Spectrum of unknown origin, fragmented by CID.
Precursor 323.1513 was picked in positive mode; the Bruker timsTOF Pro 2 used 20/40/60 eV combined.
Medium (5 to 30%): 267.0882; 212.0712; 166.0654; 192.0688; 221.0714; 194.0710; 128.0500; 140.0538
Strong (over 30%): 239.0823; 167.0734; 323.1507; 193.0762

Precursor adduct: [M+H]+
Neutral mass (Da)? 322.1430
Can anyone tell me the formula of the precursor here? C18H19N4O2+
Annotate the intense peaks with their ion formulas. 267.0882 C14H11N4O2+; 166.0654 C12H8N+; 128.0500 C9H6N+
Label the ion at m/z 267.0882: C14H11N4O2+
Which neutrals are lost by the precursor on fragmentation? C4H8 (butene) to 267.0882
Give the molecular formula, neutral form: C18H18N4O2
Determine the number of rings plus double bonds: 12
Key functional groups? carboxylic acid; benzene ring; pyridine
SMILES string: CC(C)(C)n1cc(C=Cc2cc(C(=O)O)c3ccccc3n2)nn1
